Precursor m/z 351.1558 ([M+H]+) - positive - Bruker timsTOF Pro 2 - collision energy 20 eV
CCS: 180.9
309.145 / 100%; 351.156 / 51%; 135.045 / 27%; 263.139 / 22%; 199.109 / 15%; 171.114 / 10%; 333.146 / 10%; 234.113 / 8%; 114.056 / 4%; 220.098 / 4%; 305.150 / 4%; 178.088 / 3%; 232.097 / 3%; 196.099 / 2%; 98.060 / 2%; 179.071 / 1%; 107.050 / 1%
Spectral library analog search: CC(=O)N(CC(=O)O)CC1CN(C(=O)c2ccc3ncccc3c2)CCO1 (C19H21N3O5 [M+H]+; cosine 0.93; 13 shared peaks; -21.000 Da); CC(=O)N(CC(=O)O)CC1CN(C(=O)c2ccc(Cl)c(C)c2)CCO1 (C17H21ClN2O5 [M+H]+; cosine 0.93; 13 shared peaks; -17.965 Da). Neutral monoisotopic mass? 350.1478. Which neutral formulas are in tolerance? C13H18F4N6O (+2.0 ppm), C17H22N2O6 (+2.1 ppm), C15H24F2N2O3S (+2.7 ppm), C13H18N8O4 (+9.8 ppm); 72 CHNOPSFCl formulas within 10 ppm. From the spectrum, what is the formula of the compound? C17H22N2O6. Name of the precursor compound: 2-(N-{[4-(3-methoxybenzoyl)morpholin-2-yl]methyl}acetamido)acetic acid. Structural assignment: COc1cccc(C(=O)N2CCOC(CN(CC(=O)O)C(C)=O)C2)c1.
